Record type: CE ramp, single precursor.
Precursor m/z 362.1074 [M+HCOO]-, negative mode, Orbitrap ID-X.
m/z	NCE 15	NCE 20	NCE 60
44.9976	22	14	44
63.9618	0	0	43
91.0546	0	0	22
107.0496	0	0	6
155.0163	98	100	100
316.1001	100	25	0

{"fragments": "316.1001 C17H18NO3S-, 91.0546 C7H7-, 63.9618 O2S-", "formula": "C17H19NO3S", "smiles": "C(CCS(=O)(=O)c1ccc(C)cc1)C(=O)Nc1ccccc1", "name": "N-phenyl-4-tosylbutanamide"}
